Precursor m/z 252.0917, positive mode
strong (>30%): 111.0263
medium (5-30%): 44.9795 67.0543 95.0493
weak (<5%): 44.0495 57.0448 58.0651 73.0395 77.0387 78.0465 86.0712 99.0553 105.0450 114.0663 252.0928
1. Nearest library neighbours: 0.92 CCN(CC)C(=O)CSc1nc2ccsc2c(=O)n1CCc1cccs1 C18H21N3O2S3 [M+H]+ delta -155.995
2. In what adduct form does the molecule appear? [M+H]+
3. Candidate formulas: C11H19Cl2NO (+0.2 ppm), C10H19ClNO2P (+0.9 ppm), C10H13N5OS (+1.4 ppm), C9H15ClFN3O2 (+3.0 ppm), C7H14FN5O2S (-3.2 ppm); 6 CHNOPSFCl formulas within 5 ppm
4. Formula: C10H13N5OS
5. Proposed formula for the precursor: C10H14N5OS+
6. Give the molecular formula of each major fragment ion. 111.0263 C6H7S+
7. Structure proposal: CN(C(=O)Cn1cnnn1)C(C)c1cccs1
8. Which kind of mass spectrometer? Orbitrap ID-X
9. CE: stepped or merged NCE 15/20/60
